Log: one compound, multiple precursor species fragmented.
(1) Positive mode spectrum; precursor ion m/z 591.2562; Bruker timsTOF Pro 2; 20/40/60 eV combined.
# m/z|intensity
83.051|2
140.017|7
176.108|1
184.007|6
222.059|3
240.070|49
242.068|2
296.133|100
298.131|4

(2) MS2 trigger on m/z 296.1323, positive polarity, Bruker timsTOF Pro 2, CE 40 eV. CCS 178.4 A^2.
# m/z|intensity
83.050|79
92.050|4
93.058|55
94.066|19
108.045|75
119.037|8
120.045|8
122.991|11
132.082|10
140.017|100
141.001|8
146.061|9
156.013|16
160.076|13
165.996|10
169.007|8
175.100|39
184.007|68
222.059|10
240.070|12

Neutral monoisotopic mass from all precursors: 295.1245 from 591.2562 as [2M+H]+; 295.1250 from 296.1323 as [M+H]+.
formula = C15H21NO3S
fragments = from the [M+H]+ precursor, 184.007 C7H6NO3S+; 175.100 C11H13NO+; 140.017 C6H6NOS+; 93.058 C6H7N+; 83.050 C5H7O+
smiles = CC1CC1C(=O)Nc1ccc(S(=O)(=O)C(C)(C)C)cc1
